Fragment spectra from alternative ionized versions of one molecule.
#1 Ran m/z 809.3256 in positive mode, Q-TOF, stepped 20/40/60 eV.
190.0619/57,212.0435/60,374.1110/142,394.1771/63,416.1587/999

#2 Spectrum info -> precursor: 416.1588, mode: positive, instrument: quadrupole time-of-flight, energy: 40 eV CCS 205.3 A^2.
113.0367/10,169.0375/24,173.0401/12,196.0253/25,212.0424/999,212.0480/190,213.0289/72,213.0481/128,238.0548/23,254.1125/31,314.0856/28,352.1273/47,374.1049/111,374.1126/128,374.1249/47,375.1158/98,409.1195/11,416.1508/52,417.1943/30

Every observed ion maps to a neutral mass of 393.1682 from 809.3256 as [2M+Na]+; 393.1696 from 416.1588 as [M+Na]+.
Question: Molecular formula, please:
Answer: C22H23N3O4
Question: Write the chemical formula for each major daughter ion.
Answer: from the [M+Na]+ precursor, 375.1158 C19H18N3NaO4+, 212.0424 C9H7N3NaO2+
Question: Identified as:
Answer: propan-2-yl 3-(4-methylphenyl)-3-({4-oxo-4H-pyrido[1,2-a]pyrimidin-3-yl}formamido)propanoate
Question: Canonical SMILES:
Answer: Cc1ccc(C(CC(=O)OC(C)C)NC(=O)c2cnc3ccccn3c2=O)cc1
